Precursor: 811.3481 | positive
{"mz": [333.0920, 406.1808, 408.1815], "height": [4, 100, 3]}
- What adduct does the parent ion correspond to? [2M+H]+
- Neutral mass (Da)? 405.1722
- Write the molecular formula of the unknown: C20H27N3O4S
- Instrument: Bruker timsTOF Pro 2
- CE: 40 eV
- Collision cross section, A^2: 273.8
